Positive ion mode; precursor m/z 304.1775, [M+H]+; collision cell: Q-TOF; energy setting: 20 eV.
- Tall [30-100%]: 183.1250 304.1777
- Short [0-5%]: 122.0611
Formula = C15H21N5O2
Fragments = 183.1250 C8H15N4O+; 122.0611 C7H8NO+
Groups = tertiary amine, pyridine, morpholine
Smiles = CCn1cnnc1C1CN(Cc2nc(C)ccc2O)CCO1
